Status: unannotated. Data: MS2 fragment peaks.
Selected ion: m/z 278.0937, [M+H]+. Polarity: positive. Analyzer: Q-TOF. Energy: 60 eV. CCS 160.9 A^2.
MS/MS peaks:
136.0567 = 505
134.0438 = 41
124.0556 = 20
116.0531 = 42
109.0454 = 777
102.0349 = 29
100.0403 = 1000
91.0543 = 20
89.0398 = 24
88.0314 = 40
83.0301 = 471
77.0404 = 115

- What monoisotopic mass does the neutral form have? 277.0863
- Calculated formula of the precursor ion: C13H13FN3O3+
- Which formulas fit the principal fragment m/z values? 109.0454 C7H6F+; 100.0403 C4H6NO2+
- Peak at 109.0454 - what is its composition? C7H6F+
- Precursor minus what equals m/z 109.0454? C6H7N3O3
- Telltale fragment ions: 109.0454 = fluorobenzyl
- What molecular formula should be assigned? C13H12FN3O3
- Degree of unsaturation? 9
- Moieties: carbamate, benzene ring, aryl fluoride
- Structure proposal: Cc1ccc(-c2noc(CN3CCOC3=O)n2)cc1F
